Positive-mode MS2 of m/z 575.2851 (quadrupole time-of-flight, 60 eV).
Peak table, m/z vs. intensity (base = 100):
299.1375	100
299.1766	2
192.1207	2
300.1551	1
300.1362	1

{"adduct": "[2M+Na]+", "formula": "C15H20N2O3", "fragments": "299.1375 C15H20N2NaO3+", "rdbe": "7"}
